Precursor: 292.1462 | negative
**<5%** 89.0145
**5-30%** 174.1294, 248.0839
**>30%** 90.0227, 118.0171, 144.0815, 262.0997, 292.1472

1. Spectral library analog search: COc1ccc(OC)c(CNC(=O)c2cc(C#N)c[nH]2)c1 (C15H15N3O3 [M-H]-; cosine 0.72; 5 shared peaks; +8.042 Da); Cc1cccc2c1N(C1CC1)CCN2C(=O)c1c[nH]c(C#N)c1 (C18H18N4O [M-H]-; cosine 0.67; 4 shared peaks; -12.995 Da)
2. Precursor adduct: [M-H]-
3. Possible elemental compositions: C18H19N3O (+2.3 ppm), C16H24NO2P (-3.4 ppm), C11H16FN9 (+7.5 ppm), C14H25ClFNO2 (-7.9 ppm); 16 CHNOPSFCl formulas within 10 ppm
4. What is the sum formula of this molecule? C18H19N3O
5. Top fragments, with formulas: 262.0997 C16H12N3O-; 118.0171 C6H2N2O-; 90.0227 C5H2N2-
6. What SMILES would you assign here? CCC1(CC)CN(C(=O)c2cc(C#N)c[nH]2)c2ccccc21
7. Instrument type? Bruker timsTOF Pro 2
8. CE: 40 eV
